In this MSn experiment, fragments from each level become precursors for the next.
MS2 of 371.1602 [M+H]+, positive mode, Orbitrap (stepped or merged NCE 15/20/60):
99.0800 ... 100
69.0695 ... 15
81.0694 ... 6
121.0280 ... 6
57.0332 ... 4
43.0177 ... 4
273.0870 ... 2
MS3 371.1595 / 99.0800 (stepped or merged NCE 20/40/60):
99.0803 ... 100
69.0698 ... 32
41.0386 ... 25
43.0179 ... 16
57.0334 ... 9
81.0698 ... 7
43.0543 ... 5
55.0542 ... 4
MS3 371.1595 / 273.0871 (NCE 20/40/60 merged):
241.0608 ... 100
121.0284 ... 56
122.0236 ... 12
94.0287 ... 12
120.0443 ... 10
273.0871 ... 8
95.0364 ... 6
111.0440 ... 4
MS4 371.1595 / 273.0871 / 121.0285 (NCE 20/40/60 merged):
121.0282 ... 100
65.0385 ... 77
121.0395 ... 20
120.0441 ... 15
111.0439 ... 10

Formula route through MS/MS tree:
C20H23N2O5+, minus C14H12N2O4 gives C6H11O+
C20H23N2O5+, minus C6H10O gives C14H13N2O4+, minus C7H8N2O2 gives C7H5O2+
Q: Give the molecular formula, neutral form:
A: C20H22N2O5
Q: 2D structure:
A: COC(=O)c1ccc(NC(=O)c2ccnc(OCC3CCOCC3)c2)cc1
